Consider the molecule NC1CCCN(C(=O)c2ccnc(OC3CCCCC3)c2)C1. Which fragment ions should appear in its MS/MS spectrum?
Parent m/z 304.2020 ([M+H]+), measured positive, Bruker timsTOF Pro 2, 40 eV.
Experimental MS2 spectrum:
# tall (above 30% of base peak)
122.0241 [C6H4NO2+]
# medium (5-30%)
94.0294 [C5H4NO+] 204.1029 [C12H14NO2+] 205.0984 [C11H13N2O2+]
# short (below 5%)
151.0512 [C7H7N2O2+] 163.0511 [C8H7N2O2+]
Collision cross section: 189.4
